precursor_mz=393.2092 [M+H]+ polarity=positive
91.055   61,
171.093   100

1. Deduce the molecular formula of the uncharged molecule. C23H25FN4O
2. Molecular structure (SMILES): CN(Cc1cnn(Cc2ccccc2)c1)C(C(=O)NC1CC1)c1ccc(F)cc1
3. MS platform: Bruker timsTOF Pro 2
4. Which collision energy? 20/40/60 eV combined
5. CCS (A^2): 197.2
